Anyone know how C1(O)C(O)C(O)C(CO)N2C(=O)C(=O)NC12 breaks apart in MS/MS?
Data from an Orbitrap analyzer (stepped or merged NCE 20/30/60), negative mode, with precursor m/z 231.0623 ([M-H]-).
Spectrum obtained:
30-100%	231.0618	213.0513	183.0407	165.0303	153.0303	137.0353	111.0198	41.9981
5-30%	125.0353	109.0403	98.0244	97.0403	94.0294	70.0294	68.0138
